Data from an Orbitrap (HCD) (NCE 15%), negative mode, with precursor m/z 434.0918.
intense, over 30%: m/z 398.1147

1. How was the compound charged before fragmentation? [M+Cl]-
2. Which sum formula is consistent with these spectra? C23H17N3O4
3. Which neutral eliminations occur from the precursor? ClH (hydrogen chloride) to 398.1147
4. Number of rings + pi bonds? 17
5. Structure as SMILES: Cc1nc2ccccc2c(=O)n1-c1cccc(NC(=O)c2ccc3c(c2)OCO3)c1
